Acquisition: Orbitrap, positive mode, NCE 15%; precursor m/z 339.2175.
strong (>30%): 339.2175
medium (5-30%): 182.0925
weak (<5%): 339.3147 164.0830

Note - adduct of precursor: [M+H]+. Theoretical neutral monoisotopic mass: 338.2107. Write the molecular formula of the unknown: C20H26N4O. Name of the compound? 4-benzyl-1-{6-methyl-4H,5H,6H,7H-pyrazolo[1,5-a]pyrazine-2-carbonyl}piperidine. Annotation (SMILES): CC1Cn2nc(C(=O)N3CCC(Cc4ccccc4)CC3)cc2CN1.
